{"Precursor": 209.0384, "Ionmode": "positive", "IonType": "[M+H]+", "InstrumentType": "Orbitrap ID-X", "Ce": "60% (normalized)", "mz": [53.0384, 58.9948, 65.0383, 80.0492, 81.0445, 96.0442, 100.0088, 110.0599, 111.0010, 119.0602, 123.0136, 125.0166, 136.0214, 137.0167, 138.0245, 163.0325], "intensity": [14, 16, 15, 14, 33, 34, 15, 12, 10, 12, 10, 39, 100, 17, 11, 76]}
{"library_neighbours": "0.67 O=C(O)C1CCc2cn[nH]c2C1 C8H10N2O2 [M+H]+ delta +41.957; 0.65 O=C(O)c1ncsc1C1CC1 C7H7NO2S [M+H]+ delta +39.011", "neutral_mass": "208.0306", "candidate_formulas": "C9H8N2O2S (+2.3 ppm), C6H9FN2O3S (-3.2 ppm), C8H10ClFO3 (+4.2 ppm); 5 CHNOPSFCl formulas within 5 ppm", "formula": "C9H8N2O2S", "precursor_ion": "C9H9N2O2S+", "fragments": "163.0325 C8H7N2S+, 137.0167 C6H5N2S+, 125.0166 C5H5N2S+", "groups": "carboxylic acid; imidazole; thiazole", "name": "6-cyclopropylimidazo[2,1-b][1,3]thiazole-5-carboxylic acid", "smiles": "O=C(O)c1c(C2CC2)nc2sccn12"}
